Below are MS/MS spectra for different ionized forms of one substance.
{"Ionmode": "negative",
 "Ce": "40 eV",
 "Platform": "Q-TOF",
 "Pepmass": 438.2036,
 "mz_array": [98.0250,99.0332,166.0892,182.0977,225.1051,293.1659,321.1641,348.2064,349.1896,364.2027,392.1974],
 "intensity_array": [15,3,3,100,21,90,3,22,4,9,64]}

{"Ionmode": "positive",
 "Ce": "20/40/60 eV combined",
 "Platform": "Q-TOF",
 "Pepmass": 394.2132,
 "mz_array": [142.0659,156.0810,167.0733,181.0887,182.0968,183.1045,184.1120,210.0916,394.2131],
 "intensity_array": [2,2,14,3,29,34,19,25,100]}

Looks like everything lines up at 393.2054 from 438.2036 as [M+HCOO]-, 393.2059 from 394.2132 as [M+H]+ neutral.
Formula:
C23H27N3O3
Annotate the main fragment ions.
from the [M+HCOO]- precursor, 392.1974 C23H26N3O3-; 348.2064 C22H26N3O-; 293.1659 C19H21N2O-; 225.1051 C14H13N2O-; 182.0977 C13H12N-
Report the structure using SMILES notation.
Cc1ccc2nc(C3CC3)cc(C(=O)N3CCC(C4(C)COC(=O)N4)CC3)c2c1
